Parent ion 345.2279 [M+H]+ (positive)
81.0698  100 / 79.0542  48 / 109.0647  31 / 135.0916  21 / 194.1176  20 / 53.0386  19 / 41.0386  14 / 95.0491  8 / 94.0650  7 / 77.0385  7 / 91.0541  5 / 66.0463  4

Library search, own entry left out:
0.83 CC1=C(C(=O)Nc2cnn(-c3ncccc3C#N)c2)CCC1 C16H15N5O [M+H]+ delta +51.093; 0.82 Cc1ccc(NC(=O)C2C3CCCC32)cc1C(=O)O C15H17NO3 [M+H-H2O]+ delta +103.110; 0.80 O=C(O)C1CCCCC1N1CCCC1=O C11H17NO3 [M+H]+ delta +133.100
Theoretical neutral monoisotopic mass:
344.2212
Which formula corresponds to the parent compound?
C19H28N4O2
Which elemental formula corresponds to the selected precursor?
C19H29N4O2+
Determine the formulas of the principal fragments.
194.1176 C11H16NO2+; 135.0916 C8H11N2+; 109.0647 C7H9O+; 95.0491 C6H7O+; 81.0698 C6H9+; 79.0542 C6H7+; 53.0386 C4H5+; 41.0386 C3H5+
Report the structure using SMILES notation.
Cn1nc(C2CC2)cc1CNC(=O)C1CCCCC1N1CCCC1=O
Which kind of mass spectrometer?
Orbitrap ID-X, MSn scans merged into one pseudo-MS2
Energy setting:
stepped or merged NCE 20/30/40/60
